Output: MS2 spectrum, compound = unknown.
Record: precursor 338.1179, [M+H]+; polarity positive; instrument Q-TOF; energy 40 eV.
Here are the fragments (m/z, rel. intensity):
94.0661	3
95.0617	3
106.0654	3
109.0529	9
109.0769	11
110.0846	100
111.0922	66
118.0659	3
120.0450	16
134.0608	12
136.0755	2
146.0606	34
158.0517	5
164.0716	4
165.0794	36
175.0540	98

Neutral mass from [M+H]+: 338.1179 - 1.0073 = 337.1106 Da.
10 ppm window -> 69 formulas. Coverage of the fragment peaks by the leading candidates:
C16H15N7S -1.0 ppm, 100%
C10H14F3N7O3 -1.2 ppm, 100%
C15H19N3O4S +3.0 ppm, 100%
The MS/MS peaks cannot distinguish C15H19N3O4S from C16H15N7S. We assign C15H19N3O4S (+3.0 ppm error, RDBE 8).
Major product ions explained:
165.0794 C9H11NO2+, loss of C6H9N2O2S
146.0606 C9H8NO+, loss of C6H12N2O3S
120.0450 C7H6NO+, loss of C8H14N2O3S
111.0922 C6H11N2+, loss of C9H9NO4S
110.0846 C6H10N2+, loss of C9H10NO4S
Q: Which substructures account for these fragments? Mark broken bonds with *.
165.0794 *N1CC(CO)Oc2ccccc21
146.0606 *CC1CN(*)c2ccccc2O1
111.0922 *c1c(C)nn(C)c1C
110.0846 *c1c(C)nn(C)c1C
Assigned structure Cc1nn(C)c(C)c1S(=O)(=O)N1CC(CO)Oc2ccccc21; molecular formula C15H19N3O4S.
